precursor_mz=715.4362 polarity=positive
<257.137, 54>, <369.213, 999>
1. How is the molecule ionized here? [2M+Na]+
2. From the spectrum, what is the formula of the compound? C16H26N8O
3. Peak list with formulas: 369.213 C16H26N8NaO+; 257.137 C12H18N4NaO+
4. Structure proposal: CCCn1nnnc1CNC1CC(=O)N(C)C1c1c(C)nn(C)c1C
5. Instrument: Bruker timsTOF Pro 2
6. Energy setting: 20/40/60 eV combined
7. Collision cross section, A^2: 268.7
